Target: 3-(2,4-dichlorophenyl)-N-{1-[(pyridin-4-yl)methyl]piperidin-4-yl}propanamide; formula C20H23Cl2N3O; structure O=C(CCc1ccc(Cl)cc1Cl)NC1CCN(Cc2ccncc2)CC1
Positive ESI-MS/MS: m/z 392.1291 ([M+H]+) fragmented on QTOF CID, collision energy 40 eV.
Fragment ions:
175.124 | 1.00; 80.050 | 0.10; 172.992 | 0.10; 92.050 | 0.08; 270.045 | 0.07; 96.082 | 0.07
121.077 | 0.07; 70.066 | 0.06; 158.977 | 0.05; 113.108 | 0.04; 147.092 | 0.04; 284.062 | 0.03
192.150 | 0.03; 173.107 | 0.03; 94.067 | 0.03; 82.066 | 0.03; 147.105 | 0.03
Ion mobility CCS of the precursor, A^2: 185.3
